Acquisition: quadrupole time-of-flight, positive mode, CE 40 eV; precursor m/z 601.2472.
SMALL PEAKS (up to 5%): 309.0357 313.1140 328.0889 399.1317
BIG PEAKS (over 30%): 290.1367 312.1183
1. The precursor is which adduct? [2M+Na]+
2. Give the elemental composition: C12H15N7O2
3. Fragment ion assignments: 312.1183 C12H15N7NaO2+
